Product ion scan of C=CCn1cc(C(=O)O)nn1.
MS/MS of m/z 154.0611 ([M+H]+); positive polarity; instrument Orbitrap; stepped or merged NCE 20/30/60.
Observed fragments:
30-100%: 41.038 [C3H5+], 154.061 [C6H8N3O2+]
5-30%: 53.038, 68.049, 136.050 [C6H6N3O+]
0-5%: 56.049, 80.049
